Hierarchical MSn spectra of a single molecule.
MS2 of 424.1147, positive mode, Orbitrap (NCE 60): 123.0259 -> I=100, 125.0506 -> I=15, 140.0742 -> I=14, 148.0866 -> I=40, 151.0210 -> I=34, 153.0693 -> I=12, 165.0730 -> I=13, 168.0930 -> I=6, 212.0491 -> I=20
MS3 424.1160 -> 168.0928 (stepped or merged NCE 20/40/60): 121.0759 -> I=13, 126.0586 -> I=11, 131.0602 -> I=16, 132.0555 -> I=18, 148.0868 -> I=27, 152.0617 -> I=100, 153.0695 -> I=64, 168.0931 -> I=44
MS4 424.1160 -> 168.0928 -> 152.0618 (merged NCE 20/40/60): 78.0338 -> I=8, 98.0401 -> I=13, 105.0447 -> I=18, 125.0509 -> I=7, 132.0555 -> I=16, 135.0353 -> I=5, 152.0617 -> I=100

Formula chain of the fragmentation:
C19H23FN3O3S2+ -(C11H12O3S2)-> C8H11FN3+ -(CH4)-> C7H7FN3+
Which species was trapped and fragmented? [M+H]+. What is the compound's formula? C19H22FN3O3S2. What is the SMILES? CC(C)Sc1ccc(CC(=O)Nc2cc3c(cc2F)N(C)S(=O)(=O)N3C)cc1.
